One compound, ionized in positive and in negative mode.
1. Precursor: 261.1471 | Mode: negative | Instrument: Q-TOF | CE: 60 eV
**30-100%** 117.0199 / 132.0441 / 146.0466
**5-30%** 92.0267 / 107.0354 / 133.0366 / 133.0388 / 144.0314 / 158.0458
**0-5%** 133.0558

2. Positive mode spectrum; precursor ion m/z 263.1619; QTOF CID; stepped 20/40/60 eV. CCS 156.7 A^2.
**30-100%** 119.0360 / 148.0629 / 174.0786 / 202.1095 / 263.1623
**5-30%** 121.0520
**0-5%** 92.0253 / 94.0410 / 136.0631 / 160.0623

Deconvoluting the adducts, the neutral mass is 262.1544 from 261.1471 as [M-H]-; 262.1546 from 263.1619 as [M+H]+.
1. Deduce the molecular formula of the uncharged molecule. C12H18N6O
2. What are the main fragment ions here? from the [M-H]- precursor, 158.0458 C7H4N5-; 146.0466 C6H4N5-; 144.0314 C6H2N5-; 133.0366 C5H3N5-; 117.0199 C5HN4-
3. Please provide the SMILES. OCCNC1CCN(c2ncnc3nc[nH]c23)CC1
